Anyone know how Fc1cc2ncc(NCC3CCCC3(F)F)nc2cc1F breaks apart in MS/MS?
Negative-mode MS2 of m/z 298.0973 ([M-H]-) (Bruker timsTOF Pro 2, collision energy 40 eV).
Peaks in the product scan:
180.0385 100; 193.0455 26; 153.0268 19; 192.0380 18
258.0863 17; 138.0158 9; 278.0914 8; 203.0426 4
231.0745 4; 230.0547 4; 172.0309 3; 229.0523 3
CCS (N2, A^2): 162.0
